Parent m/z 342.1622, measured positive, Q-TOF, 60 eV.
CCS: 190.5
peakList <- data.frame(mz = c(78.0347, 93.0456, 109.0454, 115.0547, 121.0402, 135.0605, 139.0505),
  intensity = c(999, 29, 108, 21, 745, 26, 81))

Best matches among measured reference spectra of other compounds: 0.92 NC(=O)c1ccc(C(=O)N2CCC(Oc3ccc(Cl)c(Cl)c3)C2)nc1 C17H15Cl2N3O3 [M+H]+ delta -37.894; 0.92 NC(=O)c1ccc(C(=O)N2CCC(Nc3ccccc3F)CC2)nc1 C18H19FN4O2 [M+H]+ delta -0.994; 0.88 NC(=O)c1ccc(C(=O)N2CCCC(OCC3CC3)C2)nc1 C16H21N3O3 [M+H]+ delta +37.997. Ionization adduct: [M+H]+. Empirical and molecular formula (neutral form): C19H20FN3O2. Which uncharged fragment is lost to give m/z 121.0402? C13H16FNO. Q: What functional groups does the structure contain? amide; benzene ring; pyridine; piperidine; aryl fluoride. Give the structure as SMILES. c1cc(F)cc(CC2CCN(C(=O)c3ccc(C(N)=O)cn3)CC2)c1.
